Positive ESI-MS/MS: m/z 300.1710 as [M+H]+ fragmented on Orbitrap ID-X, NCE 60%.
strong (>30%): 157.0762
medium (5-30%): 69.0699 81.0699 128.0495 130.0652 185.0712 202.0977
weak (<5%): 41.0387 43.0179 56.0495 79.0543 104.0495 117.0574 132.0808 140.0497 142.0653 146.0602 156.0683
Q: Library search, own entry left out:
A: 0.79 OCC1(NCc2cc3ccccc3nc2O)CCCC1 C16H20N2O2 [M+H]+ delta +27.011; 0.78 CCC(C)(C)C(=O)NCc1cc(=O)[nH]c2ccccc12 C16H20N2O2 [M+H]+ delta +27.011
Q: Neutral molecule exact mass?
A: 299.1634
Q: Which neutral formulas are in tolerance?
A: C9H23ClFN7O (+0.2 ppm), C17H21N3O2 (+1.2 ppm), C15H26NO3P (-4.4 ppm); 12 CHNOPSFCl formulas within 5 ppm
Q: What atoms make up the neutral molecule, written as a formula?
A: C17H21N3O2
Q: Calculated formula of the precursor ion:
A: C17H22N3O2+
Q: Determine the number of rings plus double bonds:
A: 9
Q: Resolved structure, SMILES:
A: C1COCCC1(C)NC(=O)Cc1cnn(-c2ccccc2)c1
